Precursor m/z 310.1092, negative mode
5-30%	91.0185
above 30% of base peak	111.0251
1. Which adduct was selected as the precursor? [M-H]-
2. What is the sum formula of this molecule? C15H18FNO5
3. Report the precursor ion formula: C15H17FNO5-
4. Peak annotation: 111.0251 C6H4FO-; 91.0185 C6H3O-
5. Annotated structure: c1(F)cccc(OC(C)C(=O)N2CCOC(CC(=O)O)C2)c1
6. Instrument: Bruker timsTOF Pro 2
7. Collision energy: 60 eV
8. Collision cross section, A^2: 181.0
